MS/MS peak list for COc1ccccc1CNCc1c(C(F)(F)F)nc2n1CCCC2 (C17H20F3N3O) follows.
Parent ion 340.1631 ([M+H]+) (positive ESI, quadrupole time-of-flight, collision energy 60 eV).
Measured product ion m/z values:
|m/z|height|
|---:|---:|
|203.079|1.00|
|175.048|0.46|
|162.041|0.25|
|91.055|0.17|
|188.056|0.17|
|183.073|0.15|
|163.058|0.11|
|123.029|0.08|
